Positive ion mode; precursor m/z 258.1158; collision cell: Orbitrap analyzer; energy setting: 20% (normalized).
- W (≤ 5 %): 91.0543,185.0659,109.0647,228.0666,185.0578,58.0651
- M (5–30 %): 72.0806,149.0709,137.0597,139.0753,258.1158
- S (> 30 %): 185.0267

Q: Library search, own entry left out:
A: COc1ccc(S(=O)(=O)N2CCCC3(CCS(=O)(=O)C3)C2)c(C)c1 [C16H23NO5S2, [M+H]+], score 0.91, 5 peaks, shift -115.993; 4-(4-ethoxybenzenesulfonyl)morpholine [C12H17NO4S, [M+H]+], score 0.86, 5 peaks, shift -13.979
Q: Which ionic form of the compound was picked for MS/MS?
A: [M+H]+
Q: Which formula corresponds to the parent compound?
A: C12H19NO3S
Q: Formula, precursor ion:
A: C12H20NO3S+
Q: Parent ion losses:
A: C4H11N (diethylamine) to 185.0267
Q: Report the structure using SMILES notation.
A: CCN(CC)S(=O)(=O)c1ccc(OC)c(C)c1
